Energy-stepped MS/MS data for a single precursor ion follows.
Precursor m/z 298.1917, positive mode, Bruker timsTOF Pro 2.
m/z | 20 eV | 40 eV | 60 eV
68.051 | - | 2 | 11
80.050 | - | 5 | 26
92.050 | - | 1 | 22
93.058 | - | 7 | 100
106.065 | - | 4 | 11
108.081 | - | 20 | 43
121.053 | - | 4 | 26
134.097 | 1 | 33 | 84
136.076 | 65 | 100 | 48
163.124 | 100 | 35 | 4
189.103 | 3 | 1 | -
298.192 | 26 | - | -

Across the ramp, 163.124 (C10H15N2+) is the base peak at the low end and 93.058 (C6H7N+) at the high end.
What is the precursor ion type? [M+H]+. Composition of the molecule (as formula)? C18H23N3O. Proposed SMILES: CC(C)c1[nH]ccc1C(=O)N1CCCC(c2ccccn2)C1. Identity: 2-{1-[2-(propan-2-yl)-1H-pyrrole-3-carbonyl]piperidin-3-yl}pyridine.
